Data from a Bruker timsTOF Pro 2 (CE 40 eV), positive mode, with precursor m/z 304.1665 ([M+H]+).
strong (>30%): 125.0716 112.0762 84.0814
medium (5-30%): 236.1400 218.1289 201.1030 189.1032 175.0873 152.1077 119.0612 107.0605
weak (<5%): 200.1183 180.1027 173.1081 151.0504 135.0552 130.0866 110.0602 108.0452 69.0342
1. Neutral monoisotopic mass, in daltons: 303.1583
2. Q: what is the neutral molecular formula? C16H21N3O3
3. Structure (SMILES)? O=C(Nc1cnccc1CO)C1CCCN(C(=O)C2CC2)C1
4. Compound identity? 1-cyclopropanecarbonyl-N-[4-(hydroxymethyl)pyridin-3-yl]piperidine-3-carboxamide
